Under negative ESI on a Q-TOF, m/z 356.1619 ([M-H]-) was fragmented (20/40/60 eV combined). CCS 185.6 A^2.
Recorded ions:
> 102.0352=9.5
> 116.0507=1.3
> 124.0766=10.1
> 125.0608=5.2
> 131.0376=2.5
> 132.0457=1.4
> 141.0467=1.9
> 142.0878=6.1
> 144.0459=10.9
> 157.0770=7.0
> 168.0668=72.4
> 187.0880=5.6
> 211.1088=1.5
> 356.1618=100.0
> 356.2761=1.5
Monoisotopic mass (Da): 357.1689. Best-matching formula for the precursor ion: C19H22N3O4-. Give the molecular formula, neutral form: C19H23N3O4. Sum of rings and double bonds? 10. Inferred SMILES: N#Cc1cccc(C2CN(C(=O)NC3CCC(C(=O)O)CC3)CCO2)c1.
